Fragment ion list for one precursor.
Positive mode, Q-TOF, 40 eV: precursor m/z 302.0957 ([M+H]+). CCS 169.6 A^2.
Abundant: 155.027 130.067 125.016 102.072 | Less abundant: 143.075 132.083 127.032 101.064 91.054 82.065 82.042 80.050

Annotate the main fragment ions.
143.075 C7H10FNO+, 132.083 C6H11FNO+, 130.067 C6H9FNO+, 102.072 C5H9FN+, 101.064 C5H8FN+, 91.054 C7H7+, 82.065 C5H8N+, 80.050 C5H6N+
m/z 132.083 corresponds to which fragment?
C6H11FNO+
Which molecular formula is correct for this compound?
C14H17ClFNO3
Ring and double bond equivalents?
6
Structural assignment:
Cc1cc(Cl)ccc1OCC(=O)N1CC(F)CC1CO
Best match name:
2-(4-chloro-2-methylphenoxy)-1-[(2S,4S)-4-fluoro-2-(hydroxymethyl)pyrrolidin-1-yl]ethan-1-one
